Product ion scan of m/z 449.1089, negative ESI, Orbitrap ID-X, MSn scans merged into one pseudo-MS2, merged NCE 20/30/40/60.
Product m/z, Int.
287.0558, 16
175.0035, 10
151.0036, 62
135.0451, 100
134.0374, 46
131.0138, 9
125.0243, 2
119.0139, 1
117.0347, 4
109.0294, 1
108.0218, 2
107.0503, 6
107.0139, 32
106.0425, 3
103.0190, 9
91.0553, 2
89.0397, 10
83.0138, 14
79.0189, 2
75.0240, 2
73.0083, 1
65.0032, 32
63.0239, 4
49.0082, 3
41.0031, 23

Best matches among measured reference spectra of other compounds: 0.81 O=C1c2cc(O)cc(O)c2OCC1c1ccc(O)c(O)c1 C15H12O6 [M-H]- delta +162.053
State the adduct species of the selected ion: [M-H]-
Formula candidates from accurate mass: C21H22O11 (-0.1 ppm), C23H25ClFO4P (-0.3 ppm), C15H20F6N4O3S (+0.3 ppm), C10H24ClF5N8S2 (-2.7 ppm), C19H27FO7S2 (-4.5 ppm); 159 CHNOPSFCl formulas within 5 ppm
Which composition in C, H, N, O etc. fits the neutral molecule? C21H22O11
Detected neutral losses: C6H10O5 (an anhydrohexose) to 287.0558
Identify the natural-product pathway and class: Shikimates and Phenylpropanoids; Flavonoids
List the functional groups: ketone, phenol, alcohol, glycoside, benzene ring
Top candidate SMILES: O=C1CC(c2ccc(O)c(O)c2)Oc2cc(OC3OC(CO)C(O)C(O)C3O)cc(O)c21
Which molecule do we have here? Eriodictyol-7-O-glucoside
Has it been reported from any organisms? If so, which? Viscum coloratum, Viscum articulatum and others
